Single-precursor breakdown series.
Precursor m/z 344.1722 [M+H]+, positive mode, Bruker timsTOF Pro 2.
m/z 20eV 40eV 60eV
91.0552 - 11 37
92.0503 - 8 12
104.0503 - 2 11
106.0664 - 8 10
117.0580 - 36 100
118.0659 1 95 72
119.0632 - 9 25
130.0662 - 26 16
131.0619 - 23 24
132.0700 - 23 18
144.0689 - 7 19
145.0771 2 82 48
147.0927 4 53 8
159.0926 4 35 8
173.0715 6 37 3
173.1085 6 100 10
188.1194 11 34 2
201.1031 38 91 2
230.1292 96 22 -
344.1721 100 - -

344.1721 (C17H22N5O3+) is most intense at low collision energy but is overtaken by 117.0580 (C8H7N+) at high collision energy.
Major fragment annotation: 230.1292 C13H16N3O+; 201.1031 C12H13N2O+; 188.1194 C11H14N3+; 173.1085 C11H13N2+; 173.0715 C10H9N2O+; 159.0926 C10H11N2+; 147.0927 C9H11N2+; 145.0771 C9H9N2+. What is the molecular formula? C17H21N5O3. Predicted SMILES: COCc1noc(CNC2CC(=O)N(C3CC3)C2c2cccnc2)n1.
